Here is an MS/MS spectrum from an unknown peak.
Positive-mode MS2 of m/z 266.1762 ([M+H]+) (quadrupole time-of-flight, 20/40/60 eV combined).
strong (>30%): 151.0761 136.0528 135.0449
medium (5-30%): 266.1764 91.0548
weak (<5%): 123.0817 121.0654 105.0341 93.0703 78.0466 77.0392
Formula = C15H23NO3
Smiles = COc1cccc(CNC2CCC(O)CC2)c1OC
